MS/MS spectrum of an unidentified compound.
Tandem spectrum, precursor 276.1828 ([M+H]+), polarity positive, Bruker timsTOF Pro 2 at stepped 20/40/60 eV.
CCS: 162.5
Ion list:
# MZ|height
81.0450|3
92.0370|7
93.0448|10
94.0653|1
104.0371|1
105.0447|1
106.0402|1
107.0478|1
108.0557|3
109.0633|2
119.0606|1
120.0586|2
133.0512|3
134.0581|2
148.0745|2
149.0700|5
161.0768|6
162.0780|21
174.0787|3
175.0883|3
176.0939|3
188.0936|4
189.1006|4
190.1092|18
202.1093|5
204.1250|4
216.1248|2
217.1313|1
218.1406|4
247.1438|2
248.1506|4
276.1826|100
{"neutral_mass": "275.1746", "precursor_ion": "C14H22N5O+", "fragments": "248.1506 C12H18N5O+, 218.1406 C11H16N5+, 204.1250 C10H14N5+, 202.1093 C10H12N5+, 190.1092 C9H12N5+, 188.0936 C9H10N5+, 162.0780 C7H8N5+, 108.0557 C5H6N3+", "neutral_losses": "C2H4 (ethylene) to 248.1506", "formula": "C14H21N5O", "rdbe": "7", "groups": "aniline nitrogen", "smiles": "C1CCN(c2nnc(-c3ccc[nH]3)n2CC)CC(C)O1"}
